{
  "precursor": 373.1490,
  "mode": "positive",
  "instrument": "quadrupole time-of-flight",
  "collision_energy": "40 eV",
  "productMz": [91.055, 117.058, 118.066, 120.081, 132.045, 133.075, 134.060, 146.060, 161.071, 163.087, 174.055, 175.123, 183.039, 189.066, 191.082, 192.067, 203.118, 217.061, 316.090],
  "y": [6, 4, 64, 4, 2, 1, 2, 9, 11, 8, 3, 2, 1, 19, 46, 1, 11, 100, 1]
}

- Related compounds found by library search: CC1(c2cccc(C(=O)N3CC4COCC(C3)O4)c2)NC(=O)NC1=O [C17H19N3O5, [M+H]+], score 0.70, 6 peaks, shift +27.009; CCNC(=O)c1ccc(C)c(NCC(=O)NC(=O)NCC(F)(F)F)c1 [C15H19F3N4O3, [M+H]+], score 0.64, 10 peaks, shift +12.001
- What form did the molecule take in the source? [M+H]+
- Predicted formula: C16H19F3N4O3
- Ion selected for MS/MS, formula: C16H20F3N4O3+
- Give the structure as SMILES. Cc1ccc(C(=O)NC2CC2)cc1NCC(=O)NC(=O)NCC(F)(F)F
- Library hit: N-cyclopropyl-4-methyl-3-[(2-oxo-2-{[(2,2,2-trifluoroethyl)carbamoyl]amino}ethyl)amino]benzamide
